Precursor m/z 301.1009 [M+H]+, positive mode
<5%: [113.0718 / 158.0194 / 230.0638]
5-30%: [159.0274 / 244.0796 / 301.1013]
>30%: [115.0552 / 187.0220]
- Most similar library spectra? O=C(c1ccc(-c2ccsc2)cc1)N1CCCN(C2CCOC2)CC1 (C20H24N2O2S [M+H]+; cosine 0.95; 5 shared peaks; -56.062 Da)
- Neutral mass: 300.0932
- What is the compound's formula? C16H16N2O2S
- Determine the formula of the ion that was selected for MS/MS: C16H17N2O2S+
- Fragment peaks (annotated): 244.0796 C14H14NOS+; 187.0220 C11H7OS+; 159.0274 C10H7S+
- Substructure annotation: amide; lactam; benzene ring; piperazine; thiophene
- Connectivity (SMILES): CN1CCN(C(=O)c2cscc2-c2ccccc2)CC1=O
- Identify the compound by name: 1-methyl-4-(4-phenylthiophene-3-carbonyl)piperazin-2-one
- Instrument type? Bruker timsTOF Pro 2
- Collision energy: stepped 20/40/60 eV
- CCS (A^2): 166.6
